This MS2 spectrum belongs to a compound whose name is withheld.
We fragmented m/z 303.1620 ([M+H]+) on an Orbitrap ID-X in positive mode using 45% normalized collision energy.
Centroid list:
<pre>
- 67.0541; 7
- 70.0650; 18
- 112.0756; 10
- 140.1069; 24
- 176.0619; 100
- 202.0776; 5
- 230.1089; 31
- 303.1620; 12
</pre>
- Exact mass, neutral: 302.1543
- formula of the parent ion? C16H20FN4O+
- Annotate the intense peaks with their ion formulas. 230.1089 C13H13FN3+, 202.0776 C11H9FN3+, 176.0619 C9H7FN3+, 140.1069 C8H14NO+, 112.0756 C6H10NO+, 70.0650 C4H8N+, 67.0541 C5H7+
- Annotation, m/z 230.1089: C13H13FN3+
- What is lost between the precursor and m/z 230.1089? C3H7NO
- Elemental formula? C16H19FN4O
- How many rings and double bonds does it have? 9
- Which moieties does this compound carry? amide, benzene ring, piperidine, pyrimidine, aryl fluoride
- Annotation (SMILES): CC(=O)N(C)C1CCN(c2ncnc3cc(F)ccc23)CC1
